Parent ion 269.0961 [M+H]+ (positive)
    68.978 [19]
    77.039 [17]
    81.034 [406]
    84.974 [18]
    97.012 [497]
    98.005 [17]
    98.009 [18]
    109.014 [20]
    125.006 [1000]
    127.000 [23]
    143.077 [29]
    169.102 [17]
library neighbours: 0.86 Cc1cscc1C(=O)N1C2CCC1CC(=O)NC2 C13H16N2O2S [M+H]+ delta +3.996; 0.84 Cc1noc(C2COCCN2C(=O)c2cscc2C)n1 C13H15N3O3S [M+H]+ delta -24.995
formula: C12H16N2O3S
fragments: 125.006 C6H5OS+, 97.012 C5H5S+, 81.034 C5H5O+
smiles: CC(C)C(Sc1ccc(O)cc1)C(=O)NC(N)=O
instrument: Bruker timsTOF Pro 2
collision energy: 60 eV
ccs: 160.7
